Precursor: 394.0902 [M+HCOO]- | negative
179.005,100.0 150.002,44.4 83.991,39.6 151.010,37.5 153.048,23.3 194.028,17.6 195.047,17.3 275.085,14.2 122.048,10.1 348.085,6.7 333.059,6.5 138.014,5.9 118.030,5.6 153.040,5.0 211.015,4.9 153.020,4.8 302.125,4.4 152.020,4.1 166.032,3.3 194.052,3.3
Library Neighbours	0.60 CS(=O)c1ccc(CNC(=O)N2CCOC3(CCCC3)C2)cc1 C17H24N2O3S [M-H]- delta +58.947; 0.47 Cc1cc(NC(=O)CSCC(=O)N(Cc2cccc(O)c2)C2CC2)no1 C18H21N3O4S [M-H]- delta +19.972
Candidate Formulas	C16H19N3O2S2 (+0.4 ppm), C12H16FN3O8 (-0.4 ppm), C9H17F2N3O9 (-3.7 ppm); 95 CHNOPSFCl formulas within 10 ppm
Formula	C16H19N3O2S2
Smiles	CS(=O)c1ccc(CNC(=O)NC(c2nccs2)C2CC2)cc1
Instrument	Bruker timsTOF Pro 2
Collision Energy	40 eV
Ccs	196.0
